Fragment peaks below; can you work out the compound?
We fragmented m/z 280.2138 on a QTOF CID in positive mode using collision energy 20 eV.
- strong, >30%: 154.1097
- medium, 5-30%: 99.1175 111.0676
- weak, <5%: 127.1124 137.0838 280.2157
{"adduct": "[M+H]+", "formula": "C14H25N5O", "smiles": "CCCC(CCC)C(=O)NC(C)c1nnnn1C1CC1"}
